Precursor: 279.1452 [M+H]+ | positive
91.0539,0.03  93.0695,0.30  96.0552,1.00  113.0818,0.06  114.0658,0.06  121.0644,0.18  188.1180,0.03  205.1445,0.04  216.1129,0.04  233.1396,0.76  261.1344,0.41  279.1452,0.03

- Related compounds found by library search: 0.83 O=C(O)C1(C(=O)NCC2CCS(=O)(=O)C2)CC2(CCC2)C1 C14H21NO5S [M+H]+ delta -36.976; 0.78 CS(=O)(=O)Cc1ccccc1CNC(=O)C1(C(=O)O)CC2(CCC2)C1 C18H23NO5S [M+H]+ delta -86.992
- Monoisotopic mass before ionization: 278.1379
- MolecularFormula: C13H18N4O3
- Degrees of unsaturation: 7
- What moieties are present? carboxylic acid; amide
- Inferred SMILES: Cn1ncc(CNC(=O)C2(C(=O)O)CC3(CCC3)C2)n1
- Which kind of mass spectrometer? Orbitrap ID-X
- Collision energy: NCE 20
